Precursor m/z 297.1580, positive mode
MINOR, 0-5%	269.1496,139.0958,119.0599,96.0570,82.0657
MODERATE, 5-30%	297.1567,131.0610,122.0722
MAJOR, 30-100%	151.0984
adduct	[M+H]+
formula	C14H16N8
precursor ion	C14H17N8+
fragments	151.0984 C7H11N4+, 122.0722 C6H8N3+
groups	secondary amine, benzene ring
smiles	c1ccc(-n2nnnc2CNC2CCc3ncnn3C2)cc1
name	N-[(1-phenyl-1H-1,2,3,4-tetrazol-5-yl)methyl]-5H,6H,7H,8H-[1,2,4]triazolo[1,5-a]pyridin-6-amine
instrument	Bruker timsTOF Pro 2
collision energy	20 eV
ccs	168.5
